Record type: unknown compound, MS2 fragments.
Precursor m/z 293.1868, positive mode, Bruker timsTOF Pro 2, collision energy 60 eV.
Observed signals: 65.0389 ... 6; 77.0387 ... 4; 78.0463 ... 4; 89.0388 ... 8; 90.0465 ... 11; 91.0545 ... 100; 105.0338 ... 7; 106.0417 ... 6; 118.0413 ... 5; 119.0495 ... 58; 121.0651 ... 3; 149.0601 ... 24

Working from [M+H]+: M = 293.1868 - 1.0073 = 292.1795 Da.
Considering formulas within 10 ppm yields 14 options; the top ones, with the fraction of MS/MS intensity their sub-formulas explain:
C16H24N2O3 +2.8 ppm, 98%
C14H21FN6 -5.6 ppm, 57%
C9H21FN8O2 +8.1 ppm, 14%
C11H22F2N6O -9.6 ppm, 14%
m/z 149.0601 -> C9H9O2+ (from C16H24N2O3); no match within C14H21FN6.
Fragments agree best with C16H24N2O3, which has 6 rings plus double bonds and a +2.8 ppm error.
Main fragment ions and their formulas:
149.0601 C9H9O2+, loss of C7H16N2O
119.0495 C8H7O+, loss of C8H18N2O2
118.0413 C8H6O+, loss of C8H19N2O2
106.0417 C7H6O+, loss of C9H19N2O2
105.0338 C7H5O+, loss of C9H20N2O2; benzoyl
91.0545 C7H7+, loss of C9H18N2O3; benzyl/tropylium
90.0465 C7H6+, loss of C9H19N2O3
89.0388 C7H5+, loss of C9H20N2O3
77.0387 C6H5+, loss of C10H20N2O3; phenyl
Suggested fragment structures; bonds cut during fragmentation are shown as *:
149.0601 *Cc1cccc(C(=O)OC)c1
119.0495 *Cc1cccc(C(*)=O)c1
118.0413 *Cc1cccc(C(*)=O)c1
106.0417 *C(=O)c1cccc(*)c1
Hence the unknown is CCN(CC(=O)NC(C)C)Cc1cccc(C(=O)OC)c1, corresponding to C16H24N2O3.
